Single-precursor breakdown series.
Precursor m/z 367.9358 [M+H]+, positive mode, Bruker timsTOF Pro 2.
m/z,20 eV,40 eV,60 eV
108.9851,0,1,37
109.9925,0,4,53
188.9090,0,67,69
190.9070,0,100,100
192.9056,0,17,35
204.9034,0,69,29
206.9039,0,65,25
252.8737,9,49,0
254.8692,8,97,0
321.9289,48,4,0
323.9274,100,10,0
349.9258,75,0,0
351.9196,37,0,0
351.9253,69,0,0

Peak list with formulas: 349.9258 C11H10BrClNO3S+; 321.9289 C10H10BrClNO2S+; 252.8737 C6H3BrClO2S+; 188.9090 C6H3BrCl+; 108.9851 C6H2Cl+
Formula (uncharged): C11H11BrClNO4S
Proposed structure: O=C(O)C1CCN(S(=O)(=O)c2ccc(Br)cc2Cl)C1
